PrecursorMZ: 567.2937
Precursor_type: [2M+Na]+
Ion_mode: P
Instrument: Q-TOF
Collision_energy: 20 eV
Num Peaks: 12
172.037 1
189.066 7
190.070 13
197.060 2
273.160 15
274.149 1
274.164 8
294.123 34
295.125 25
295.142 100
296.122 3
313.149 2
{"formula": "C16H20N2O2", "fragments": "295.142 C16H20N2NaO2+; 189.066 C10H9N2O2+", "smiles": "CCC(C)(CC)NC(=O)c1cc2ccccc2c(=O)[nH]1"}
